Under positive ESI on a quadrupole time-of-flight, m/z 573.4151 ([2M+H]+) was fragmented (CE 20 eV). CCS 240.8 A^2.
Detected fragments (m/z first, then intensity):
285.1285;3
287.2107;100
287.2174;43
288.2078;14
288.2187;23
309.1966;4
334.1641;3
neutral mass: 286.2045
formula: C18H26N2O
fragments: 287.2107 C18H27N2O+
